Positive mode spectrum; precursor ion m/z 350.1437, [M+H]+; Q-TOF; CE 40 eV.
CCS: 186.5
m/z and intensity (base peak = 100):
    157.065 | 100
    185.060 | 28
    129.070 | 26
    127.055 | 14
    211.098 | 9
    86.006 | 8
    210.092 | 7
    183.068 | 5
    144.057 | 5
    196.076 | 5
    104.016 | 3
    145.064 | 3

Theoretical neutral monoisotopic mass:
349.1348
Any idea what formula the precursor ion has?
C18H24NO4S+
Which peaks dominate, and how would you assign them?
185.060 C12H9O2+, 157.065 C11H9O+, 129.070 C10H9+
Determine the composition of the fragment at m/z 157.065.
C11H9O+
What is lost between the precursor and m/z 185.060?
C6H15NO2S
What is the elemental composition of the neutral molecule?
C18H23NO4S
Rings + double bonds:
8
Groups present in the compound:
amide; benzene ring
Top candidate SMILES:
c1ccc2ccc(OCC(=O)NCCS(=O)(=O)C(C)(C)C)cc2c1
What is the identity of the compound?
N-[2-(2-methylpropane-2-sulfonyl)ethyl]-2-(naphthalen-2-yloxy)acetamide
